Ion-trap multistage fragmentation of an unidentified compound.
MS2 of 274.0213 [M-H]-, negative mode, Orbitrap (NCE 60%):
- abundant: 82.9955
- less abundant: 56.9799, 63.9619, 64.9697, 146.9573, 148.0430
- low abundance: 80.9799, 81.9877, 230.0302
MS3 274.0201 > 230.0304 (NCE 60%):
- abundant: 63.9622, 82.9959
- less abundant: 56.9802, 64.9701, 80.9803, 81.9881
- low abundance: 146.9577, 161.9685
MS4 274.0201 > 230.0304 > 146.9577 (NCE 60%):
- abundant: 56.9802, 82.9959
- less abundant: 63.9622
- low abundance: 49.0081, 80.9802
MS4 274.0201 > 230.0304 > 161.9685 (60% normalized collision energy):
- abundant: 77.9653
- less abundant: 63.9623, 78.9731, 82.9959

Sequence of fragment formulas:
C10H12NO4S2- -(CO2)-> C9H12NO2S2- -(C5H9N)-> C4H3O2S2-
C10H12NO4S2- -(CO2)-> C9H12NO2S2- -(C5H8)-> C4H4NO2S2-
Question: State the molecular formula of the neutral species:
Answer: C10H13NO4S2
Question: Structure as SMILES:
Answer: O=C(O)c1cc(S(=O)(=O)N2CCCCC2)cs1
